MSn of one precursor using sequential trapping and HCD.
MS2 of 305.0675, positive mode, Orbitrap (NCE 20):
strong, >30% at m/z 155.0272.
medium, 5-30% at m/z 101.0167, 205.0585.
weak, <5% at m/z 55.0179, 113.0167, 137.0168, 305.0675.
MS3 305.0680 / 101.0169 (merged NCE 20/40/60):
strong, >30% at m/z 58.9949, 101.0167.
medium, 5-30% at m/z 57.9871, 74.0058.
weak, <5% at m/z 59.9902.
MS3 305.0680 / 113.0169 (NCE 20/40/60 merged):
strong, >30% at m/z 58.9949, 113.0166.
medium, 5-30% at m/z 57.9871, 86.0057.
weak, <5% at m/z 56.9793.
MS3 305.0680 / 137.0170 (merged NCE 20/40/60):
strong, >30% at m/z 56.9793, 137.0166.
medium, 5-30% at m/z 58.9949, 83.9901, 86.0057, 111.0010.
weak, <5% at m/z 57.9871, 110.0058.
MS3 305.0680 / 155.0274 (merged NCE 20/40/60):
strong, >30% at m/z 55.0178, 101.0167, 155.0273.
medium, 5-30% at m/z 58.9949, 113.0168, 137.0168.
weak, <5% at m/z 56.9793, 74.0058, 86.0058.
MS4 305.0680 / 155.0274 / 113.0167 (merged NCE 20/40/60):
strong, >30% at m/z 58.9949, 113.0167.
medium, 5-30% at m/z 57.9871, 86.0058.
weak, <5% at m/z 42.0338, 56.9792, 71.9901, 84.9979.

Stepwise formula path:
C11H12F3N4OS+, minus C8H7F3N2O gives C3H5N2S+
C11H12F3N4OS+, minus C7H7F3N2O gives C4H5N2S+
C11H12F3N4OS+, minus C5H7F3N2O gives C6H5N2S+
C11H12F3N4OS+, minus C5H5F3N2 gives C6H7N2OS+, minus C2H2O gives C4H5N2S+
Adduct: [M+H]+
Formula: C11H11F3N4OS
Smiles: Cc1cc(C(F)(F)F)nn1CCC(=O)Nc1nccs1
